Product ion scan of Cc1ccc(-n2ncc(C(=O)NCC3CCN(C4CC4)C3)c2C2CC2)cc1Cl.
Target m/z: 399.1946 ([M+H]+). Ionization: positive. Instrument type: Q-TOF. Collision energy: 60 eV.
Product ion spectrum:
peak_list = [(154.0661, 9), (168.0810, 13), (169.0869, 18), (180.0768, 6), (181.0766, 18), (195.0926, 90), (196.1001, 100), (204.0582, 9), (214.0425, 6), (216.0460, 21), (229.0532, 7), (230.0614, 24), (231.0693, 64), (243.0324, 7), (259.0638, 5)]
CCS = 202.8
